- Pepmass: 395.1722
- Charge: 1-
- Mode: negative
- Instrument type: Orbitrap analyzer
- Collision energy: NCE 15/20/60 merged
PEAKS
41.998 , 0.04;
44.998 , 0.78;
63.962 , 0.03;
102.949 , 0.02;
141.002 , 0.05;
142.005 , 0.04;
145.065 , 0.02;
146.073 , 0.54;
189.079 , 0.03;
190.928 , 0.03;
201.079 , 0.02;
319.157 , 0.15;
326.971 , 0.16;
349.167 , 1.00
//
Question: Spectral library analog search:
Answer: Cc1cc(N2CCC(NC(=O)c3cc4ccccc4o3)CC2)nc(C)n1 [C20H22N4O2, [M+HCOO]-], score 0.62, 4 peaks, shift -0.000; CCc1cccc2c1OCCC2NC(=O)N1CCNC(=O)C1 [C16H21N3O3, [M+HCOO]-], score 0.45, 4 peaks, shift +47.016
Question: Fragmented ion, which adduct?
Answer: [M+HCOO]-
Question: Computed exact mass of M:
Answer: 350.1743
Question: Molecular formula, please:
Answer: C20H22N4O2
Question: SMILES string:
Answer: OCC1(c2ccccc2)CCN(C(=O)c2cc(C)nc3n[nH]c(C)c23)C1
